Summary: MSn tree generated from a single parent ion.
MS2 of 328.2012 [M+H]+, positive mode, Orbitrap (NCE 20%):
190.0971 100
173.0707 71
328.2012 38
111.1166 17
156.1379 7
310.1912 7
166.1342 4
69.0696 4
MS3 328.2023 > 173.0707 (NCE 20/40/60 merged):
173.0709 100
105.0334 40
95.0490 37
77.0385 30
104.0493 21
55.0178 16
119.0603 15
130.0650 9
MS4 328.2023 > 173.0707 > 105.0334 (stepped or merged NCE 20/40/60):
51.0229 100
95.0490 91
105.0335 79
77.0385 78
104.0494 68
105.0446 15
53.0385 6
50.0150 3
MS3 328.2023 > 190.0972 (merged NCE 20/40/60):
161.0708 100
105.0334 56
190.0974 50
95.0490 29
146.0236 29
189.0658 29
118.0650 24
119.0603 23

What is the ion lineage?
C19H26N3O2+ -(C9H17NO)-> C10H9N2O+
C19H26N3O2+ -(C9H14O)-> C10H12N3O+
formula: C19H25N3O2
smiles: CC1(C)CCC(C(=O)NCCc2nnc(-c3ccccc3)o2)CC1
